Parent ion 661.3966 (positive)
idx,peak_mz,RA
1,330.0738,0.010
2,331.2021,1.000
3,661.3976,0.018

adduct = [2M+H]+
formula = C19H26N2O3
fragments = 331.2021 C19H27N2O3+
instrument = Bruker timsTOF Pro 2
collision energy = 20 eV
ccs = 253.4
